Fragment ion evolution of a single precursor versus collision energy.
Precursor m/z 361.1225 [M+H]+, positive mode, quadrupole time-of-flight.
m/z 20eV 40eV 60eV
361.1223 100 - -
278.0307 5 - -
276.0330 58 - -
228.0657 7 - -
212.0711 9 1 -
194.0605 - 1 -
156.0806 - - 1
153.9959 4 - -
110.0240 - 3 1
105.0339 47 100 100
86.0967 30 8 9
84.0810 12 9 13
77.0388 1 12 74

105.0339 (C7H5O+) becomes the base peak at high energy, while 361.1223 (C18H21N2O4S+) holds that role at low energy.
{"fragments": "276.0330 C13H10NO4S+, 105.0339 C7H5O+, 86.0967 C5H12N+, 84.0810 C5H10N+, 77.0388 C6H5+", "formula": "C18H20N2O4S", "smiles": "O=C(Nc1cc(S(=O)(=O)N2CCCCC2)ccc1O)c1ccccc1"}
